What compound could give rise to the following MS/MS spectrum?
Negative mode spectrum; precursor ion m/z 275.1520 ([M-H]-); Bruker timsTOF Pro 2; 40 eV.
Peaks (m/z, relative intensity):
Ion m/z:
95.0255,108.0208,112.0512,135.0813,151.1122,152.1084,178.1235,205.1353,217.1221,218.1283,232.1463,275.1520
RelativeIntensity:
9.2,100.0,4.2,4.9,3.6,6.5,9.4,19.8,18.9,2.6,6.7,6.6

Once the [M-H]- adduct is accounted for, M = 275.1520 + 1.0073 = 276.1593 Da.
Even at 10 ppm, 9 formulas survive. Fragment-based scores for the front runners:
C11H21FN4O3 -1.8 ppm, 45%
C14H20N4O2 +2.4 ppm, 100%
C12H25N2O3P -3.6 ppm, 86%
C13H25ClN2O2 -4.3 ppm, 73%
C9H21ClN8 +5.5 ppm, 95%
Since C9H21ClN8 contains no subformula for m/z 232.1463, and C14H20N4O2 yields C13H18N3O-, the latter is preferred.
Fragment-based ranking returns C14H20N4O2; error = +2.4 ppm, RDBE = 7.
Assign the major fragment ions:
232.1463 C13H18N3O-, loss of isocyanic acid (CHNO)
152.1084 C9H14NO-, loss of C5H5N3O
135.0813 C9H11O-, loss of C5H8N4O
112.0512 C4H6N3O-, loss of C10H13NO
108.0208 C4H2N3O-, loss of C10H17NO
95.0255 C4H3N2O-, loss of C10H16N2O
Fragmentation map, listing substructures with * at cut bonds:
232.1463 *Cn1cc(NC(=O)CC2CC3CCC2C3)cn1
152.1084 *NC(=O)CC1CC2CCC1C2
135.0813 *C(=O)CC1CC2CCC1C2
112.0512 *C(=O)Nc1cnn(*)c1
The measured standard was 2-{bicyclo[2.2.1]heptan-2-yl}-N-[1-(carbamoylmethyl)-1H-pyrazol-4-yl]acetamide (C14H20N4O2), SMILES NC(=O)Cn1cc(NC(=O)CC2CC3CCC2C3)cn1.
